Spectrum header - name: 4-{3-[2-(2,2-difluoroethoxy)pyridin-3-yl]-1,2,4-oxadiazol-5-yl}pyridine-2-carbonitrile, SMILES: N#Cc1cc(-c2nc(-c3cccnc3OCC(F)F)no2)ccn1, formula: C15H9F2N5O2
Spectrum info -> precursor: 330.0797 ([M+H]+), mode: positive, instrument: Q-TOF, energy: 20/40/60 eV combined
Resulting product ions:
Mass         abundance %  ion
--------------------------------------
76.019       13
103.030      87           C6H3N2+
131.024      94           C7H3N2O+
136.027      3
181.041      4
310.074      2            C15H9FN5O2+
330.081      100          C15H10F2N5O2+
